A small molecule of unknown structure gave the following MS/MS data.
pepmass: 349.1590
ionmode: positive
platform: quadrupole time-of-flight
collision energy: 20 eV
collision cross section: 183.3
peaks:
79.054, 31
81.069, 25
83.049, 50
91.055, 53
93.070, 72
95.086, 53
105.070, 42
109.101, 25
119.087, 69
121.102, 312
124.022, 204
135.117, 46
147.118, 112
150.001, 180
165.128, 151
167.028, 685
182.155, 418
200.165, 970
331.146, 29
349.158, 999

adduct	[M+H]+
neutral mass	348.1508
precursor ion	C18H25N2O3S+
fragments	200.165 C11H22NO2+, 182.155 C11H20NO+, 167.028 C7H7N2OS+, 124.022 C6H6NS+, 121.102 C9H13+
formula	C18H24N2O3S
groups	amide; alcohol; thiophene
smiles	N(C(=O)c1cc2sccc2[nH]1)C(C1CCOCC1)C1(CO)CCC1
name	N-{[1-(hydroxymethyl)cyclobutyl](oxan-4-yl)methyl}-4H-thieno[3,2-b]pyrrole-5-carboxamide
